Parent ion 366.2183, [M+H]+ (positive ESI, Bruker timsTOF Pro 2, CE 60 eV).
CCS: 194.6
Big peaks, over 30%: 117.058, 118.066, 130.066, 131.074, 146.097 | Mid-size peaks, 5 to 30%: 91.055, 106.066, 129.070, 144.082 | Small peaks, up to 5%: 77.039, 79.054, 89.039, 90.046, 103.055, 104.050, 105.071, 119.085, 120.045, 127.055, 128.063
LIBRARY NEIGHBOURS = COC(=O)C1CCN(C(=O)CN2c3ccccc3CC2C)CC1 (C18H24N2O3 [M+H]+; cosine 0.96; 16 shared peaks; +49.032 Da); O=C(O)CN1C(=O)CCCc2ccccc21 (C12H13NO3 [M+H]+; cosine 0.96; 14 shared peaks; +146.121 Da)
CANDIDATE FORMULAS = C19H28FN3O3 (-1.2 ppm), C22H27N3O2 (+1.9 ppm), C17H28ClN7 (+4.2 ppm), C17H27F4N3O (+5.5 ppm), C15H24FN9O (+6.1 ppm); 35 CHNOPSFCl formulas within 10 ppm
FORMULA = C22H27N3O2
FRAGMENTS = 146.097 C10H12N+; 144.082 C10H10N+; 131.074 C9H9N+; 130.066 C9H8N+; 129.070 C10H9+; 118.066 C8H8N+; 117.058 C8H7N+; 91.055 C7H7+
GROUPS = amide; aniline nitrogen; benzene ring
SMILES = CCN(CC)C(=O)c1cccc(NC(=O)CN2c3ccccc3CC2C)c1
NAME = N,N-diethyl-3-[2-(2-methyl-2,3-dihydro-1H-indol-1-yl)acetamido]benzamide
